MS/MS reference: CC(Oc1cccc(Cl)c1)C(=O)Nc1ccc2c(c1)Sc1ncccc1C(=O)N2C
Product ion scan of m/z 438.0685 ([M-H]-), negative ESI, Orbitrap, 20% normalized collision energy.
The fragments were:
- (438.0677, 100%) [C22H17ClN3O3S-]
- (366.0463, 78%) [C19H13ClN3OS-]
- (126.9949, 52%)
- (257.0379, 41%) [C15H10ClO2-]
- (310.0642, 9%)
- (256.0538, 6%) [C15H11ClNO-]
